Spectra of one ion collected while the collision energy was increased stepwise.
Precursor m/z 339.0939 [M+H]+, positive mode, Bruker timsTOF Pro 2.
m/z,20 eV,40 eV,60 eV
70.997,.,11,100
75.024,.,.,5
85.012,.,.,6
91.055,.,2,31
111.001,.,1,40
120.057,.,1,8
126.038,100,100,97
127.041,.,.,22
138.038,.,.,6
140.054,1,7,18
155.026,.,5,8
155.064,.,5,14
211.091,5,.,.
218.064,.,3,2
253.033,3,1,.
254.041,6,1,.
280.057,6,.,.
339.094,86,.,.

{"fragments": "155.064 C7H11N2S+, 140.054 C7H10NS+, 126.038 C6H8NS+, 91.055 C7H7+", "formula": "C16H19ClN2O2S", "name": "2-(3-chlorophenoxy)-N-[(2-ethyl-1,3-thiazol-4-yl)methyl]-N-methylpropanamide", "smiles": "CCc1nc(CN(C)C(=O)C(C)Oc2cccc(Cl)c2)cs1"}
